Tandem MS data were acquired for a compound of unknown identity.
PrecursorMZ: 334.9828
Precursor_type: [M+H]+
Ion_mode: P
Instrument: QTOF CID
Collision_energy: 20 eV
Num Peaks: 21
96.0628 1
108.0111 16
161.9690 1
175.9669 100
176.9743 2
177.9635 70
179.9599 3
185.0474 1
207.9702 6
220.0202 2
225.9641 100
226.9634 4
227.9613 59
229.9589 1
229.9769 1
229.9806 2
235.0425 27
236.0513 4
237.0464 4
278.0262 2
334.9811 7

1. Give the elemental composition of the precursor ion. C9H11Cl2F2N2O3S+
2. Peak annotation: 225.9641 C7H4Cl2F2NO+; 175.9669 C6H4Cl2NO+; 108.0111 C2H6NO2S+
3. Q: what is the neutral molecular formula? C9H10Cl2F2N2O3S
4. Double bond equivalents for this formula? 4
5. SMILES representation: CN(C)S(=O)(=O)Nc1cc(Cl)c(OC(F)F)c(Cl)c1
6. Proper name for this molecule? {[3,5-dichloro-4-(difluoromethoxy)phenyl]sulfamoyl}dimethylamine
